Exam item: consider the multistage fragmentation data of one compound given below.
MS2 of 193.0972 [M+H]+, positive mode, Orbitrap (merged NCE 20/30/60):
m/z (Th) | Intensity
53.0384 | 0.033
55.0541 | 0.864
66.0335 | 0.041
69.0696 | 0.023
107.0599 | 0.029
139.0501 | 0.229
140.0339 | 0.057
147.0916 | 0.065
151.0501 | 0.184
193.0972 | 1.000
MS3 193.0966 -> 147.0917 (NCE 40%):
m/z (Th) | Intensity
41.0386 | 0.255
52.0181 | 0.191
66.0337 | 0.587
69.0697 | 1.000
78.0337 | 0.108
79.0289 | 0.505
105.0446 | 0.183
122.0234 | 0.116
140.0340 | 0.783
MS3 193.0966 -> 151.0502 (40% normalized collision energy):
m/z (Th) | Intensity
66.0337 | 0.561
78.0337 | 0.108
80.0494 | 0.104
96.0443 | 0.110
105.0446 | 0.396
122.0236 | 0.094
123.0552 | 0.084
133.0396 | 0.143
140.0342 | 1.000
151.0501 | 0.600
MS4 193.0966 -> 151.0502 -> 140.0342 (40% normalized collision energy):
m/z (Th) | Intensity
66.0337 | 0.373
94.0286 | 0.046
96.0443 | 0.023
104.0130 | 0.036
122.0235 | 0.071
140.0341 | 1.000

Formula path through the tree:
C10H13N2O2+ -(CH2O2)-> C9H11N2+
C10H13N2O2+ -(C3H6)-> C7H7N2O2+
FORMULA	C10H12N2O2
SMILES	O=C(O)c1ccnc(NC2CCC2)c1
NAME	2-(Cyclobutylamino)isonicotinic acid
